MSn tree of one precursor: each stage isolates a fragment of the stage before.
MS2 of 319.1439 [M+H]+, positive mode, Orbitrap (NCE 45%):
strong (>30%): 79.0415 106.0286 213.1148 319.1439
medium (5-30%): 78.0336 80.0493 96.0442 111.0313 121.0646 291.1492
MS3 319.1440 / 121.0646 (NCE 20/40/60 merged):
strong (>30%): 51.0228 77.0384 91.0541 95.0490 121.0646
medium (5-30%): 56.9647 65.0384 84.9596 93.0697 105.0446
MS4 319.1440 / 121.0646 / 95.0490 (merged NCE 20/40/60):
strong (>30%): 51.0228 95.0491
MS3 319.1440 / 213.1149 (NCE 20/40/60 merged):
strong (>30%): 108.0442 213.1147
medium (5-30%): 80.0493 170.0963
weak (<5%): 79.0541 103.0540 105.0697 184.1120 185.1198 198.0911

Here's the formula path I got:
C20H19N2O2+, minus C12H10N2O gives C8H9O+, minus C2H2 gives C6H7O+
C20H19N2O2+, minus C6H4NO gives C14H15NO+
Question: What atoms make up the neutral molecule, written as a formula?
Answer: C20H18N2O2
Question: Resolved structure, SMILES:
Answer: Cc1ccc(Oc2ccc(NC(=O)c3ccncc3)cc2)cc1C
